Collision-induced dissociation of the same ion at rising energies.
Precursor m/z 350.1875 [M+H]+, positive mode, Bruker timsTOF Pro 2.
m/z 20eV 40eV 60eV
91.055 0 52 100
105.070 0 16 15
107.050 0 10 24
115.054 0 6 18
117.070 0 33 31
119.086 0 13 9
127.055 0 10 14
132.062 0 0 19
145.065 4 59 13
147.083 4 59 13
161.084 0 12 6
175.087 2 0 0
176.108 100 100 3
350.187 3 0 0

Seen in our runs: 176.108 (C11H14NO+) tops the low-energy scan, 91.055 (C7H7+) tops the high-energy scan.
- Molecular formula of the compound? C21H23N3O2
- Predicted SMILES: Cc1ccccc1Cc1noc(CNC2CCc3ccccc3OC2)n1
